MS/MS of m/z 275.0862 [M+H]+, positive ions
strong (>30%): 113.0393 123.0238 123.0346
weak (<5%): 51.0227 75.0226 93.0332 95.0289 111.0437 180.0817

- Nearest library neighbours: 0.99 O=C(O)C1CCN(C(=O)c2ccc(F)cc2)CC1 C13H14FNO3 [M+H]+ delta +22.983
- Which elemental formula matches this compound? C11H15FN2O3S
- Molecular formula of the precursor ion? C11H16FN2O3S+
- Structure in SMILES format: CN(CCNS(C)(=O)=O)C(=O)c1ccc(F)cc1
- Instrument: Orbitrap ID-X
- Collision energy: NCE 60
